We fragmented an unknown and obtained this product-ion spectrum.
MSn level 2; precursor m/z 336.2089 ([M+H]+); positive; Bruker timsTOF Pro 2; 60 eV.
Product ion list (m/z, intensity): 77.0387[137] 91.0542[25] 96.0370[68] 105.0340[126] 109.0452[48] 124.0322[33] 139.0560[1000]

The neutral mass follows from [M+H]+ as 336.2089 - 1.0073 = 335.2016 Da.
formula_candidates=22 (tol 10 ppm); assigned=C18H26FN3O2; error=+2.1 ppm; rdbe=7
Interpretation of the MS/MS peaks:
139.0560 C8H8FO+, loss of C10H19N3O
109.0452 C7H6F+, loss of C11H21N3O2; fluorobenzyl
105.0340 C7H5O+, loss of C11H22FN3O
96.0370 C6H5F+, loss of C12H22N3O2
77.0387 C6H5+, loss of C12H22FN3O2; phenyl
The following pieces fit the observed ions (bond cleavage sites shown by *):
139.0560 *Cc1ccc(OC)c(F)c1
109.0452 *Cc1ccc(*)c(F)c1
105.0340 *c1ccc(OC)c(*)c1
96.0370 *c1ccc(*)c(F)c1
We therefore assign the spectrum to COc1ccc(CN2CCN(C(=O)C3CCC(N)C3)CC2)cc1F, a compound of formula C18H26FN3O2.
